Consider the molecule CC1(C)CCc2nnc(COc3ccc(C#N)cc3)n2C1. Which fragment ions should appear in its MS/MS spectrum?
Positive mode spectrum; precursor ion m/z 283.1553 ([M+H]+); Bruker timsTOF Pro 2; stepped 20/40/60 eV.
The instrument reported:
96.056 3.8 <C4H6N3+> | 97.064 14.9 | 110.072 3.8 <C5H8N3+> | 122.072 2.4 <C6H8N3+> | 136.087 5.6 <C7H10N3+> | 137.094 2.8 | 150.103 100.0 <C8H12N3+> | 164.119 4.0 <C9H14N3+> | 165.127 76.5 | 283.156 72.2 <C16H19N4O+>
